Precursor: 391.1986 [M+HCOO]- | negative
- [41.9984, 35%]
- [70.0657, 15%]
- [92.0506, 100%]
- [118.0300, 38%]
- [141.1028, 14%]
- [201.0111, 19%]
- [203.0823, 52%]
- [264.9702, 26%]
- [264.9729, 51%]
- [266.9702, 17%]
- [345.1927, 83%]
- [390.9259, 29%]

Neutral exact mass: 346.2005
Q: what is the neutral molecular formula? C18H26N4O3
What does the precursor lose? CH2O2 (formic acid from the adduct) to 345.1927
Inferred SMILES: CC(=O)N1CCCN(C(=O)Nc2ccc(C(=O)NC(C)C)cc2)CC1
MS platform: Orbitrap ID-X, MSn scans merged into one pseudo-MS2
Which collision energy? stepped or merged NCE 20/30/40/60
